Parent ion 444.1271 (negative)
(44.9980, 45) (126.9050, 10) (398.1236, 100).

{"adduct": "[M+HCOO]-", "candidate_formulas": "C17H25N3O4S2 (+0.6 ppm), C9H25Cl2F2N9S (-2.4 ppm), C18H24ClFN3O2P (+2.6 ppm), C19H27Cl2N3S (-3.5 ppm), C16H20F2N5O3P (+4.3 ppm); 71 CHNOPSFCl formulas within 5 ppm", "formula": "C17H25N3O4S2", "smiles": "CCNS(=O)(=O)c1ccc(C(=O)N=S2(=O)CCCC3(CCCN3)C2)cc1", "instrument": "Orbitrap ID-X", "collision_energy": "20% (normalized)"}
